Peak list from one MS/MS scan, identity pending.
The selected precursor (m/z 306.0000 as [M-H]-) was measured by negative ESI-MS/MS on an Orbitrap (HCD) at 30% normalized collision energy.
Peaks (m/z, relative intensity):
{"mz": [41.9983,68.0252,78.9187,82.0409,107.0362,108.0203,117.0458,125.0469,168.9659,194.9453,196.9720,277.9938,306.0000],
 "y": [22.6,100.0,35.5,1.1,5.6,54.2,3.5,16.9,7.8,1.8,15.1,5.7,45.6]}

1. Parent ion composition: C11H9BrN5O-
2. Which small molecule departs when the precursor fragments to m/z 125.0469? C7H4BrN
3. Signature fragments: 78.9187 = bromide; 41.9983 = cyanate
4. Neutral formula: C11H10BrN5O
5. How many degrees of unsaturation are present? 9
6. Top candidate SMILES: O=C(Cn1cncn1)NN=Cc1cccc(Br)c1
